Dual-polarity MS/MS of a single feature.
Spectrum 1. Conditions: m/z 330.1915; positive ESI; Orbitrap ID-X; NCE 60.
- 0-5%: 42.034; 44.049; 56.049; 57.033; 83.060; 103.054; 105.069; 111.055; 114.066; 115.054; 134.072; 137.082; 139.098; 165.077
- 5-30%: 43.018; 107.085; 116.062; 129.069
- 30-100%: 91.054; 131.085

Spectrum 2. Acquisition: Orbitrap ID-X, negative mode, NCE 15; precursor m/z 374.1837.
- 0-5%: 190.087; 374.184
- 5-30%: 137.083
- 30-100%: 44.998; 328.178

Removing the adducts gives 329.1842 from 330.1915 as [M+H]+, 329.1855 from 374.1837 as [M+HCOO]-.
Q: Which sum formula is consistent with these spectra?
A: C17H23N5O2
Q: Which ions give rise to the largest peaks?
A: from the [M+HCOO]- precursor, 328.178 C17H22N5O2-, 137.083 C6H9N4-
Q: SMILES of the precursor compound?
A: Cc1nc2n(n1)CCN(C(=O)NCc1ccc(C(C)(C)O)cc1)C2
